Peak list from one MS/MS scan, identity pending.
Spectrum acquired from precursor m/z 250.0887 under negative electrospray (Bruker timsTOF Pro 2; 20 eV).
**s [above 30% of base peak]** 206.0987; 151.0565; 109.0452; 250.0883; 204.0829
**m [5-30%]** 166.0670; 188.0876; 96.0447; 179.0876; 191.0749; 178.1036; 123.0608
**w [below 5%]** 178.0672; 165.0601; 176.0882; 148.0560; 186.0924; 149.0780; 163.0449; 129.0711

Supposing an [M-H]- ion, M works out to 250.0887 + 1.0073 = 251.0960 Da.
We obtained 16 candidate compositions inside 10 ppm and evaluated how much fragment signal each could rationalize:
C13H14FNO3 +0.8 ppm, 81%
C10H15F2NO4 -3.7 ppm, 33%
C7H15FN5O2P +4.9 ppm, 33%
C6H11F2N7O2 +7.0 ppm, 47%
Assigning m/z 188.0876 as C12H11FN- works for C13H14FNO3; the same peak has no subformula in C6H11F2N7O2.
Fragment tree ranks C13H14FNO3 first (+0.8 ppm, RDBE 7).
My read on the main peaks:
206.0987 C12H13FNO-, loss of carbon dioxide (CO2)
204.0829 C12H11FNO-, loss of formic acid (or H2O + CO) (CH2O2)
188.0876 C12H11FN-, loss of CH2O3
166.0670 C9H9FNO-, loss of C4H4O2
151.0565 C9H8FO-, loss of C4H5NO2
109.0452 C7H6F-, loss of C6H7NO3
96.0447 C5H6NO-, loss of C8H7FO2
Fragment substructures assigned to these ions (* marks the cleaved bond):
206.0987 *CN(C(=O)c1ccc(C)c(F)c1)C1CC1
204.0829 *CN(C(=O)c1ccc(C)c(F)c1)C1CC1
166.0670 *CN(*)C(=O)c1ccc(C)c(F)c1
109.0452 *c1ccc(C)c(F)c1
Result: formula C13H14FNO3, SMILES C(=O)(c1ccc(C)c(F)c1)N(CC(=O)O)C1CC1
